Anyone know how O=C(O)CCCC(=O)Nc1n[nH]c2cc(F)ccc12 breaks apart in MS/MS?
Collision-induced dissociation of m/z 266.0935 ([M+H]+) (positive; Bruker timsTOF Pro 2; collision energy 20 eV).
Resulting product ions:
[87.045,9%] = C4H7O2+
[115.040,8%] = C5H7O3+
[152.063,97%] = C7H7FN3+
[178.043,2%] = C8H5FN3O+
[206.073,21%] = C10H9FN3O+
[220.089,42%] = C11H11FN3O+
[248.084,100%] = C12H11FN3O2+
[266.095,6%] = C12H13FN3O3+
